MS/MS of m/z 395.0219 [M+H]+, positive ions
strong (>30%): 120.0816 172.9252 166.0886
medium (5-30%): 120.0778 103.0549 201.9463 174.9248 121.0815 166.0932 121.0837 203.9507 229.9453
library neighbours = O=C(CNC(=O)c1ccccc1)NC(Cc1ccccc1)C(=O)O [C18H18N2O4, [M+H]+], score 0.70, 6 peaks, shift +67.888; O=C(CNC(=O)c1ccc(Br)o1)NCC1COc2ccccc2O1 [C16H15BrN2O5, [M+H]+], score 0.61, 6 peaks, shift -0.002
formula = C16H15BrN2O5
fragments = 229.9453 C7H5BrNO3+, 172.9252 C5H2BrO2+, 166.0886 C9H12NO2+, 120.0816 C8H10N+, 103.0549 C8H7+
diagnostic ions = 120.0816 = phenylalanine immonium
smiles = O=C(CNC(=O)c1ccc(Br)o1)NC(Cc1ccccc1)C(=O)O
instrument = Bruker timsTOF Pro 2
collision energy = stepped 20/40/60 eV
